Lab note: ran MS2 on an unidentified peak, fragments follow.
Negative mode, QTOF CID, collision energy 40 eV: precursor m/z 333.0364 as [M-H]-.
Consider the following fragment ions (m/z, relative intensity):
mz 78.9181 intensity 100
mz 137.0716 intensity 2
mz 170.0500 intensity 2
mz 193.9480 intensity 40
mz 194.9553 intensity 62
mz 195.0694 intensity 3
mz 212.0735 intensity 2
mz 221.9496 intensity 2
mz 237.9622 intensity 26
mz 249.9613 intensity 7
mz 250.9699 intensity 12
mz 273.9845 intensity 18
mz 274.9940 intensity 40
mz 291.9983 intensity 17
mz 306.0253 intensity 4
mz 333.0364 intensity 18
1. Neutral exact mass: 334.0429
2. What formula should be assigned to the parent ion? C14H14BrN4O-
3. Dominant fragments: 274.9940 C11H8BrN4-, 194.9553 C7H4BrN2-, 78.9181 Br-
4. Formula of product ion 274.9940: C11H8BrN4-
5. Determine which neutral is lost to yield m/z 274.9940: C3H6O
6. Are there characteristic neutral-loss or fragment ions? 78.9181 = bromide
7. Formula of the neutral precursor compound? C14H15BrN4O
8. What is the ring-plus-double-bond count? 9
9. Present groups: amide; primary amine; benzene ring; pyrrolidine; imidazole; aryl bromide
10. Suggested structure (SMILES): NCC12CC(CN1C(=O)c1cc(Br)cc3[nH]cnc13)C2
